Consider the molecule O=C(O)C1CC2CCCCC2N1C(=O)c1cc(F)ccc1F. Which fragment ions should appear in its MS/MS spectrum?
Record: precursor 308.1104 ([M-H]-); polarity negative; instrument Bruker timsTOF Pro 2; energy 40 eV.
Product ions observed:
strong (>30%): 113.0226 [C6H3F2-] 162.0362 [C9H5FNO-]
medium (5-30%): 93.0128 [C6H2F-] 186.0749 [C9H10F2NO-] 214.1017 [C14H13FN-] 216.1214 243.1055 244.1150
